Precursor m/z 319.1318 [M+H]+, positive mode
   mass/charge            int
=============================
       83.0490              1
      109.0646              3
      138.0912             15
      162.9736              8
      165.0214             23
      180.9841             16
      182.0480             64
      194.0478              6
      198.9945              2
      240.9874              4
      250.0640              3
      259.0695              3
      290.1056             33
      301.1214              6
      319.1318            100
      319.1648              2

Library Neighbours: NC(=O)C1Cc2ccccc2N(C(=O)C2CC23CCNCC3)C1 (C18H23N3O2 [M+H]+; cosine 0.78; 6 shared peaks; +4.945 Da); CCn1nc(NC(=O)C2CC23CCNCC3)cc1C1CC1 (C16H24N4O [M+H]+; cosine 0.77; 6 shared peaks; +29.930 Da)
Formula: C16H19ClN4O
Smiles: O=C(NCc1cn2cc(Cl)ccc2n1)C1CC12CCNCC2
Instrument: Orbitrap ID-X
Collision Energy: NCE 20%
